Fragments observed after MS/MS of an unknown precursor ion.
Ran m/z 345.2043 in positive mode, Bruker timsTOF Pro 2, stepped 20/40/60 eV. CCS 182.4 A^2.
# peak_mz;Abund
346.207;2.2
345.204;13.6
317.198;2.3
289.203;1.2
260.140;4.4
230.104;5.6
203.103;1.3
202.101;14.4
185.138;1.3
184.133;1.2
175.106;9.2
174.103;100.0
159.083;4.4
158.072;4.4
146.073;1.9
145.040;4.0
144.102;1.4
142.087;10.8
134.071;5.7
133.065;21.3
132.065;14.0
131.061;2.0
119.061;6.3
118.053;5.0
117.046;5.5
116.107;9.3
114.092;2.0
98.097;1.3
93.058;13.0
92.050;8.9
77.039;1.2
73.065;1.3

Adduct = [M+H]+
Formula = C17H24N6O2
Smiles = O=C(C(CC)Nc1nnnn1-c1ccccc1)N1CCOC(C)(C)C1
